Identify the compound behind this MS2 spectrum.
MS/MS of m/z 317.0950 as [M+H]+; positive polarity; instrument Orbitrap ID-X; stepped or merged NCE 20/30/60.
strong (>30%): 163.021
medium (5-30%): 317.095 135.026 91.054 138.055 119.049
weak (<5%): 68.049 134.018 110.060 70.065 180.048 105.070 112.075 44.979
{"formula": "C16H16N2O3S", "smiles": "s1cc(-c2ccco2)cc1CNC(=O)Cc1c(C)noc1C"}
